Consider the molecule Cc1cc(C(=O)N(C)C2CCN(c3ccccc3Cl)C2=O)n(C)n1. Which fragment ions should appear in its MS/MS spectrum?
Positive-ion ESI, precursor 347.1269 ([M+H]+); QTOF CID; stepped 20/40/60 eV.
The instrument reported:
- abundant, >30%: 123.0561 [C6H7N2O+]
- less abundant, 5-30%: 140.0266 [C7H7ClN+] / 223.0636 [C11H12ClN2O+] / 347.1276 [C17H20ClN4O2+]
- low abundance, <5%: 180.1139 [C9H14N3O+] / 251.0584 [C12H12ClN2O2+]
